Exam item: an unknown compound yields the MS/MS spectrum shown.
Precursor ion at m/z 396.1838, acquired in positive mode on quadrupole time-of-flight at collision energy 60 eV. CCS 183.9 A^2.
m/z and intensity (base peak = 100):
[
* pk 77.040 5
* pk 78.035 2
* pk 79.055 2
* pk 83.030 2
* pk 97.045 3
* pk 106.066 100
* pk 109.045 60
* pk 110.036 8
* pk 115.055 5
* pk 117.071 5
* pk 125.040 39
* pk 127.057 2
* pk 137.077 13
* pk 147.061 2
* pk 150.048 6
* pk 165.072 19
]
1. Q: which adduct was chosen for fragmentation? [M+H]+
2. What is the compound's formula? C21H22FN5O2
3. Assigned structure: O=C(Nc1ccn(CCc2ccncc2)n1)NC1CCCOc2cc(F)ccc21
